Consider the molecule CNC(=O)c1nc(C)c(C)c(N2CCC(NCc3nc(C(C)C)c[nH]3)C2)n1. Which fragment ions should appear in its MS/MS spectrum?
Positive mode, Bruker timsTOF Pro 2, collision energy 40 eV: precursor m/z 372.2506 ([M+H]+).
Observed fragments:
262.1670	5
250.1667	100
233.1412	19
232.1565	9
222.1354	6
215.1302	2
205.1093	10
191.1298	12
175.1004	2
174.1034	5
163.0986	15
123.0925	12
